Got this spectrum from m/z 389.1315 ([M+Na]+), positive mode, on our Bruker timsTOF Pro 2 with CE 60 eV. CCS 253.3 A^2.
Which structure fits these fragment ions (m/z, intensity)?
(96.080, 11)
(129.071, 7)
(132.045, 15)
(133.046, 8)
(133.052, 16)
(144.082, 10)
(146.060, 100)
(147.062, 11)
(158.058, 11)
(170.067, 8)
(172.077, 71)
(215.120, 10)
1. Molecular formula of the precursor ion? C16H17F3N6NaO+
2. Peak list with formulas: 172.077 C11H10NO+, 146.060 C9H8NO+, 132.045 C8H6NO+, 96.080 C6H10N+
3. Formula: C16H17F3N6O
4. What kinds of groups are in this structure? tertiary amine; benzene ring; piperidine; trifluoromethyl
5. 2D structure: n1nnc(CN2CCCC(c3nc4ccccc4o3)C2)n1CC(F)(F)F
6. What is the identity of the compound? 2-(1-{[1-(2,2,2-trifluoroethyl)-1H-1,2,3,4-tetrazol-5-yl]methyl}piperidin-3-yl)-1,3-benzoxazole
